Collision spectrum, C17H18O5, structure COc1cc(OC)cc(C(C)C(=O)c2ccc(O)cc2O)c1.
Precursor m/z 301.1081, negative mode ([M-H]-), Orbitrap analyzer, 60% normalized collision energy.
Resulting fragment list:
80.0264 <34.7> "C5H4O-", 91.0186 <18.2> "C6H3O-", 107.0136 <4.1> "C6H3O2-", 108.0213 <100.0> "C6H4O2-", 109.0293 <4.8> "C6H5O2-", 135.0086 <9.4> "C7H3O3-", 135.0450 <10.7> "C8H7O2-", 136.0163 <35.9> "C7H4O3-"
